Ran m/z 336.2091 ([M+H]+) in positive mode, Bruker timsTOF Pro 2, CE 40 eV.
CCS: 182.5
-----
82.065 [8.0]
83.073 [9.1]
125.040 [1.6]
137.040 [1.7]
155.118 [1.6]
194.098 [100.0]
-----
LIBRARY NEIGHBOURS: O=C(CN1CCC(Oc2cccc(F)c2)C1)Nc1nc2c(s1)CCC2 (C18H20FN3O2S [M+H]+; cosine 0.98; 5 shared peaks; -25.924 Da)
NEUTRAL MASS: 335.2009
FORMULA: C18H26FN3O2
FRAGMENTS: 194.098 C11H13FNO+; 83.073 C5H9N+; 82.065 C5H8N+
SMILES: CN1CCN(C(=O)CCN2CCC(Oc3cccc(F)c3)C2)CC1
NAME: 3-[3-(3-fluorophenoxy)pyrrolidin-1-yl]-1-(4-methylpiperazin-1-yl)propan-1-one
